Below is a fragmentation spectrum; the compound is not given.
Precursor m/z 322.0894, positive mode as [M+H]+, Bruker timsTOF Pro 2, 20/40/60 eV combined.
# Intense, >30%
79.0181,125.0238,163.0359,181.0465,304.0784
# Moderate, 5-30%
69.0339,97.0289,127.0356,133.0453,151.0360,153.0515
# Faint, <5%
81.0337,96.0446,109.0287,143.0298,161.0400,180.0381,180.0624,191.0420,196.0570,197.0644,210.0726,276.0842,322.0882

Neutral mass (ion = [M+H]+): 322.0894 - 1.0073 = 321.0821 Da.
There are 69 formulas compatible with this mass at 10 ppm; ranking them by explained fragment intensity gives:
C9H13F2N7O2S +0.5 ppm, 100%
C16H13F2NO4 +2.7 ppm, 99%
C10H14F2N5O3P +5.9 ppm, 99%
Coverage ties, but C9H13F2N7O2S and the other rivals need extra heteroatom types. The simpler C16H13F2NO4 is right (+2.7 ppm; RDBE 10).
Annotated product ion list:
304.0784 C16H12F2NO3+, loss of water (H2O)
181.0465 C10H7F2O+, loss of C6H7NO3
163.0359 C10H5F2+, loss of C6H9NO4
125.0238 C6H5O3+, loss of C10H9F2NO
79.0181 C5H3O+, loss of C11H11F2NO3
Candidate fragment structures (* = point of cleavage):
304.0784 *C(=O)c1ccc(CNC(=O)C2CC2c2ccc(F)c(F)c2)o1
181.0465 *C(=O)C1CC1c1ccc(F)c(F)c1
125.0238 *Cc1ccc(C(=O)O)o1
79.0181 *Cc1ccc(*)o1
Taken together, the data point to O=C(O)c1ccc(CNC(=O)C2CC2c2ccc(F)c(F)c2)o1 (C16H13F2NO4).
